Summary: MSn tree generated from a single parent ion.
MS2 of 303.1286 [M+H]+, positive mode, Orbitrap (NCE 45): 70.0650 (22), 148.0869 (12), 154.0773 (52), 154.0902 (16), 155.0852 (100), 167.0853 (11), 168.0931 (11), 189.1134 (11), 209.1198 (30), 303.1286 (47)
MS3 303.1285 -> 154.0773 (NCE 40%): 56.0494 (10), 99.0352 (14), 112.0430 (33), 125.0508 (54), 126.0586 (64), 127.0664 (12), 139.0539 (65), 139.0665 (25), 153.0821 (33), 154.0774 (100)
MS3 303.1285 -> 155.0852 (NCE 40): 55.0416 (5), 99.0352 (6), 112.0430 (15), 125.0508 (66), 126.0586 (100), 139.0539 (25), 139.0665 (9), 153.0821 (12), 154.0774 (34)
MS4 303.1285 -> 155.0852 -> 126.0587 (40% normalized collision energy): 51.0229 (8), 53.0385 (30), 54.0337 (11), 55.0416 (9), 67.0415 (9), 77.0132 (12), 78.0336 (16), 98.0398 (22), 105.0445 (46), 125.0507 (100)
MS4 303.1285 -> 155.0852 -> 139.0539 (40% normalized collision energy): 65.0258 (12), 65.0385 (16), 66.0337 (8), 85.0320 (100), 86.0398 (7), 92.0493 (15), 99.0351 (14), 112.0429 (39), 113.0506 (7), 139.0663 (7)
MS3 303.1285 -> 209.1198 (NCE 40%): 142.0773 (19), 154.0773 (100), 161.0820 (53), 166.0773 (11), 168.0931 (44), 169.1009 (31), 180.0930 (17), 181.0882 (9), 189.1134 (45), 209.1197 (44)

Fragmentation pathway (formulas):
C12H20FN4O2S+ -(C5H11NO2S)-> C7H9FN3+
C12H20FN4O2S+ -(C2H6O2S)-> C10H14FN4+
Question: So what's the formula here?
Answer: C12H19FN4O2S
Question: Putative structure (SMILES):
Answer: CCc1ncnc(N2CCC(N(C)S(C)(=O)=O)C2)c1F
